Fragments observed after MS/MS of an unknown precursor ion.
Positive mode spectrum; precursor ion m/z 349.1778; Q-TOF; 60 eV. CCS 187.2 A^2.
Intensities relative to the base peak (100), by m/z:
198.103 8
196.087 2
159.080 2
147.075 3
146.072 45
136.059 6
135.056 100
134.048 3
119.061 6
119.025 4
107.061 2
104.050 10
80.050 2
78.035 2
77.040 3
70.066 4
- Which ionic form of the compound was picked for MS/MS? [M+H]+
- Calculate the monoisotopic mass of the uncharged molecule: 348.1699
- Looking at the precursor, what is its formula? C19H21N6O+
- Which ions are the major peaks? 198.103 C12H12N3+; 146.072 C8H8N3+; 135.056 C7H7N2O+
- Which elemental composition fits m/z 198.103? C12H12N3+
- Assign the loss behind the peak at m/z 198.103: C7H9N3O
- Class-specific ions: 77.040 = phenyl; 70.066 = pyrrolinium (proline/pyrrolidine immonium)
- Predicted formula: C19H20N6O
- What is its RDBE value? 13
- Structural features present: urea; benzene ring; pyridine; pyrrolidine
- What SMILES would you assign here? Cc1cc(NC(=O)N2CCCC2c2nc(-c3ccccc3)n[nH]2)ccn1
- Which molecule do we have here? N-(2-methylpyridin-4-yl)-2-(3-phenyl-1H-1,2,4-triazol-5-yl)pyrrolidine-1-carboxamide
